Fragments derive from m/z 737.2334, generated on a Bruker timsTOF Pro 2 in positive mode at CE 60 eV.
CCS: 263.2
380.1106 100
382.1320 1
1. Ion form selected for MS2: [2M+Na]+
2. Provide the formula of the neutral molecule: C19H19NO6
3. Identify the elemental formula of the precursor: C38H38N2NaO12+
